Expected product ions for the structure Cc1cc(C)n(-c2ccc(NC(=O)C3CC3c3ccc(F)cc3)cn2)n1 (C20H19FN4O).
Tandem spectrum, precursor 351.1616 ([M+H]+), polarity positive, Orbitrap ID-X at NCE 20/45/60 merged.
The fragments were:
strong (>30%): 148.0868 351.1612 [C20H20FN4O+]
medium (5-30%): 115.0542 [C9H7+] 121.0760 [C7H9N2+] 135.0604 [C9H8F+] 145.0760 [C9H9N2+] 146.0838 147.0792 160.0869 [C9H10N3+] 161.0947 163.0553 [C10H8FO+] 173.0510 174.0663 189.1135 [C10H13N4+] 215.0928 [C11H11N4O+]
weak (<5%): 131.0603 [C8H7N2+]
